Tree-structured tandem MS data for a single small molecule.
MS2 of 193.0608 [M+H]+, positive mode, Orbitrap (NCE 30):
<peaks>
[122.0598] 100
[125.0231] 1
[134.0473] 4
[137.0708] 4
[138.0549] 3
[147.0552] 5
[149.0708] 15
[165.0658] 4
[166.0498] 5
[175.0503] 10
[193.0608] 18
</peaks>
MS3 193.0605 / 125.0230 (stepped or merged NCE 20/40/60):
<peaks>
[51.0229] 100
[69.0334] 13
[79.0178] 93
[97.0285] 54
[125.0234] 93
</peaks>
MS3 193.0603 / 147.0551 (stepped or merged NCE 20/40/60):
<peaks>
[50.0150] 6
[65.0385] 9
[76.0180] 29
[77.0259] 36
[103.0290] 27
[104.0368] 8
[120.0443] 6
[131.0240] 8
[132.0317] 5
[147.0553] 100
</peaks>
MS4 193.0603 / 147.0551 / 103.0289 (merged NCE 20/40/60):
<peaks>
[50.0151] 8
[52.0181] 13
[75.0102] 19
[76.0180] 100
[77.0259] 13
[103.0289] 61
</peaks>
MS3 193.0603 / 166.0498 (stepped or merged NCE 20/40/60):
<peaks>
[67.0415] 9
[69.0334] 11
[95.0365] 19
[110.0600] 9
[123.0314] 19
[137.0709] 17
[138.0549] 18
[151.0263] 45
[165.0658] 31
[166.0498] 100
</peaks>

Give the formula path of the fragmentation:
C9H9N2O3+, minus CH2O2 gives C8H7N2O+, minus C2H4O gives C6H3N2+
C9H9N2O3+, minus CHN gives C8H8NO3+
FORMULA: C9H8N2O3
SMILES: COc1ccc2c(C(=O)O)cnn2c1
